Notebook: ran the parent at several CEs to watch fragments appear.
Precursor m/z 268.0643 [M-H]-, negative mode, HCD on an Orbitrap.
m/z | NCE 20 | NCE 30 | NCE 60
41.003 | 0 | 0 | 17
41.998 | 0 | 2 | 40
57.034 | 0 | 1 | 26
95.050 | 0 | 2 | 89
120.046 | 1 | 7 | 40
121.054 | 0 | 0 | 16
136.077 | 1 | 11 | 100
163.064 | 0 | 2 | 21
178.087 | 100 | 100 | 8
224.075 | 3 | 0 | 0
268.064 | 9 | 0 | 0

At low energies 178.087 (C10H12NO2-) dominates the spectrum; 136.077 (C8H10NO-) does so at high energies.
{"formula": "C12H15NO4S", "smiles": "Cc1cc(C(=O)NC2(C(=O)O)CCSC2)c(C)o1"}
